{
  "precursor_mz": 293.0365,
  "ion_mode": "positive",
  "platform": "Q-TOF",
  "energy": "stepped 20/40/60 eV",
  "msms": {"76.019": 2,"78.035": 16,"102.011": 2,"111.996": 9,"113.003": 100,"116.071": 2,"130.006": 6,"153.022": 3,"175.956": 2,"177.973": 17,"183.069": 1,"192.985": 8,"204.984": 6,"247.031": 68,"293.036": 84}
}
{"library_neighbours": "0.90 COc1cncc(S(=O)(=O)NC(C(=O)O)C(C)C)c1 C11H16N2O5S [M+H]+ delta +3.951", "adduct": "[M+H]+", "neutral_mass": "292.0285", "formula": "C10H13ClN2O4S", "fragments": "247.031 C9H12ClN2O2S+, 204.984 C6H6ClN2O2S+, 192.985 C5H6ClN2O2S+, 177.973 C5H5ClNO2S+, 111.996 C5H3ClN+, 78.035 C5H4N+", "smiles": "CCCC(NS(=O)(=O)c1cncc(Cl)c1)C(=O)O"}
